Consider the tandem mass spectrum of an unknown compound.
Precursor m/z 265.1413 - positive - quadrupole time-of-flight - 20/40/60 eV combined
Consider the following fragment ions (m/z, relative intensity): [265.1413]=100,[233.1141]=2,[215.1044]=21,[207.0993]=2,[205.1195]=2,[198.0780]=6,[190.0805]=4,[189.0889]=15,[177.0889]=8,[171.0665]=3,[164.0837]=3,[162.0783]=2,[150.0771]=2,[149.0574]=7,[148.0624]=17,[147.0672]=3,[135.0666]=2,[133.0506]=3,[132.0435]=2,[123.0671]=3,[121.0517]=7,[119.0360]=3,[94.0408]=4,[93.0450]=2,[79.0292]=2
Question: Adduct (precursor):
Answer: [M+H]+
Question: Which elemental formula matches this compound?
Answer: C11H16N6O2
Question: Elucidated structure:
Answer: COC1CN(c2nc(N)nc3c2cnn3C)CC1O
